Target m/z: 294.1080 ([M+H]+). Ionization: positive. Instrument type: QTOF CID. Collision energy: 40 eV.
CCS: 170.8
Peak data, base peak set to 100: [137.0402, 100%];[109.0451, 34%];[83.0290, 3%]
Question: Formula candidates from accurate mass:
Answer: C14H16FN3OS (+3.1 ppm), C14H19N3S2 (-4.5 ppm), C11H20NO6P (-7.2 ppm); 36 CHNOPSFCl formulas within 10 ppm
Question: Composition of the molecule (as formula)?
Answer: C14H16FN3OS
Question: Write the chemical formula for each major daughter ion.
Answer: 137.0402 C8H6FO+, 109.0451 C7H6F+
Question: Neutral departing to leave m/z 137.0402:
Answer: C6H11N3S
Question: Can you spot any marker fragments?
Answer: 109.0451 = fluorobenzyl
Question: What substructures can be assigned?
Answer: amide, benzene ring, aryl fluoride
Question: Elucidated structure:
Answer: Cc1cc(C(=O)Nc2nc(C(C)(C)C)ns2)ccc1F
